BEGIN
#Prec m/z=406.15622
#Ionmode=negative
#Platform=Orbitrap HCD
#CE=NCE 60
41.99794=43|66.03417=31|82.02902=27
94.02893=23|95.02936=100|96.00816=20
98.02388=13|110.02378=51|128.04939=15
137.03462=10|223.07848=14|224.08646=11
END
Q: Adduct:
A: [M-H]-
Q: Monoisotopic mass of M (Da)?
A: 407.1645
Q: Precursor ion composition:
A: C23H21FN3O3-
Q: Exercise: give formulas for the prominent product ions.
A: 110.02378 C5H4NO2-, 95.02936 C6H4F-, 41.99794 CNO-
Q: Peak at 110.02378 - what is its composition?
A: C5H4NO2-
Q: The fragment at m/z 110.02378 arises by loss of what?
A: C18H17FN2O
Q: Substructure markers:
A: 41.99794 = cyanate
Q: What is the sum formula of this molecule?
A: C23H22FN3O3
Q: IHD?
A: 14
Q: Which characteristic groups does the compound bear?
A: amide; methoxy; benzene ring; indole; aryl fluoride
Q: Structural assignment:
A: COc1cc(CCC(=O)NCC(c2ccc(F)cc2)c2c[nH]c3ccccc23)on1
